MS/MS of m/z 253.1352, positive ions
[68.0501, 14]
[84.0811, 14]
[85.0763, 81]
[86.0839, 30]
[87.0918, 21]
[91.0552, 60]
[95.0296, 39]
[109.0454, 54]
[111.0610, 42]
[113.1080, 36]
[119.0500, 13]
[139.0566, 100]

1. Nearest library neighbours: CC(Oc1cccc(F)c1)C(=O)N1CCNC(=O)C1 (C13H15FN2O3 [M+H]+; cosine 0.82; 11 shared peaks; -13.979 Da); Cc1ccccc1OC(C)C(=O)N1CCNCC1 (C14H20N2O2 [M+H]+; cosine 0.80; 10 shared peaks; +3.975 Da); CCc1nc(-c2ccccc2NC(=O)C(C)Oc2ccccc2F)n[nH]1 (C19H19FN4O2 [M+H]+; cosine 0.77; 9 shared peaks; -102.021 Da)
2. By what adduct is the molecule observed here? [M+H]+
3. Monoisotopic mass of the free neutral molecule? 252.1274
4. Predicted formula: C13H17FN2O2
5. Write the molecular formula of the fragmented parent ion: C13H18FN2O2+
6. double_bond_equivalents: 6
7. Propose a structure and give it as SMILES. CC(Oc1ccccc1F)C(=O)N1CCNCC1
8. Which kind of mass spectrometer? Bruker timsTOF Pro 2
9. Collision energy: 40 eV
10. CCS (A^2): 153.0
